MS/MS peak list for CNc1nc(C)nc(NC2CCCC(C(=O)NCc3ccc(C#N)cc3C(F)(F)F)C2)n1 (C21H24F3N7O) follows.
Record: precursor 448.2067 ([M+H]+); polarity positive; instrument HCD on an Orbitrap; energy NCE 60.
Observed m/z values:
**abundant (over 30%)** 140.093 [C5H10N5+], 184.037 [C9H5F3N+]
**less abundant (5 to 30%)** 55.054 [C4H7+], 57.045, 59.060, 81.070 [C6H9+], 82.040, 83.085 [C6H11+], 162.035, 166.073, 248.150 [C12H18N5O+]
**low abundance (up to 5%)** 84.056, 98.071, 99.067, 160.039, 220.156 [C11H18N5+]
